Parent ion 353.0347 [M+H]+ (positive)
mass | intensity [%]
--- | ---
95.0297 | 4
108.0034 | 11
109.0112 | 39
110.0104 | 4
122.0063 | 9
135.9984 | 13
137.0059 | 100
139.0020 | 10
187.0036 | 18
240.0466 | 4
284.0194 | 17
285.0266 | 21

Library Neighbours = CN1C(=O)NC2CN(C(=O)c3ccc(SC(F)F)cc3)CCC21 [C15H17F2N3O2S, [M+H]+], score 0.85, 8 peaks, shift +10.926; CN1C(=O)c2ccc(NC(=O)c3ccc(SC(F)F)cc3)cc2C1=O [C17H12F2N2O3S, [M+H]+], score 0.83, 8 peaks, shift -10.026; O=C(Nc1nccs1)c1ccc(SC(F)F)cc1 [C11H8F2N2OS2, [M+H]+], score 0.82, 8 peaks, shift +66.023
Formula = C14H10F2N4OS2
Fragments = 285.0266 C13H9N4S2+, 137.0059 C7H5OS+, 122.0063 C6H4NS+, 109.0112 C6H5S+
Smiles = O=C(Nc1nnc(-c2cccs2)[nH]1)c1ccc(SC(F)F)cc1
Instrument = Bruker timsTOF Pro 2
Collision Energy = 60 eV
Ccs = 181.9
